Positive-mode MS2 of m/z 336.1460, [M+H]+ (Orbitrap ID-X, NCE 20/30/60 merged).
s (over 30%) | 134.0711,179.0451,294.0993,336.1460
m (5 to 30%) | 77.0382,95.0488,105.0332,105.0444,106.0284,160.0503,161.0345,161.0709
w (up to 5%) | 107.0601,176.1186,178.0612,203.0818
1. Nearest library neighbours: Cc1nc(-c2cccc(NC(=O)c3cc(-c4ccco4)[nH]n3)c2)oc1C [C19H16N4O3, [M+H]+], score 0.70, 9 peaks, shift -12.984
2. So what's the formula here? C18H17N5O2
3. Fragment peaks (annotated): 294.0993 C15H12N5O2+; 161.0345 C8H5N2O2+; 134.0711 C7H8N3+; 105.0444 C6H5N2+; 77.0382 C6H5+
4. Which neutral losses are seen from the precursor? C3H6 (propene) to 294.0993
5. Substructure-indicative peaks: 77.0382 = phenyl
6. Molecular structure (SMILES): CC(C)n1ncc2ccc(NC(=O)c3cc(-c4ccco4)[nH]n3)cc21
